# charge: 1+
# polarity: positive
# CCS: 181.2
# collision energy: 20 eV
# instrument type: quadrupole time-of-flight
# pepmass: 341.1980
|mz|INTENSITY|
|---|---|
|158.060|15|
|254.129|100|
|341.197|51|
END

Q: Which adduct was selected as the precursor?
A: [M+H]+
Q: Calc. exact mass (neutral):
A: 340.1899
Q: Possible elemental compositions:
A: C16H33FO2S2 (+0.4 ppm), C19H24N4O2 (+2.3 ppm), C13H26F2N4O4 (-4.4 ppm); 37 CHNOPSFCl formulas within 10 ppm
Q: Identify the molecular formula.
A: C19H24N4O2
Q: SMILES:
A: Cn1c(C(=O)N(CCC#N)CCN2CCOCC2)cc2ccccc21
